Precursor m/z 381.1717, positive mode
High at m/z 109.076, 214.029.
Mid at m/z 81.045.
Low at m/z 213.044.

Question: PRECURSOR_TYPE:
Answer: [M+H]+
Question: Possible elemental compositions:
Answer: C21H21FN4O2 (-1.1 ppm), C16H24N6O3S (+3.6 ppm), C13H28ClF3N4OS (+5.2 ppm); 91 CHNOPSFCl formulas within 10 ppm
Question: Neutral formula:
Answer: C16H24N6O3S
Question: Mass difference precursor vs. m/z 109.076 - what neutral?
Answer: C10H16N4O3S
Question: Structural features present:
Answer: amide, sulfonamide, pyrazole
Question: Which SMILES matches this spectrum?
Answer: CCn1cc(CN(C(=O)c2cc3n(n2)CCN(C)S3(=O)=O)C(C)C)cn1
Question: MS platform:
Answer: Bruker timsTOF Pro 2
Question: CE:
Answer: 40 eV
Question: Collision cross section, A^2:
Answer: 196.6
